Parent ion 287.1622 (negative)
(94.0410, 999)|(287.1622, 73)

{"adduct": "[M-H]-", "candidate_formulas": "C14H20N6O (-1.3 ppm), C16H23F3O (-2.2 ppm), C13H24N2O5 (+3.3 ppm), C13H24F4O2 (-6.1 ppm), C16H26F2S (-9.9 ppm); 14 CHNOPSFCl formulas within 10 ppm", "formula": "C14H20N6O", "precursor_ion": "C14H19N6O-", "fragments": "94.0410 C4H4N3-", "smiles": "CCc1nn(C)c(CC)c1CNC(=O)Nc1cccnn1", "instrument": "Bruker timsTOF Pro 2", "collision_energy": "20 eV", "ccs": "174.6"}
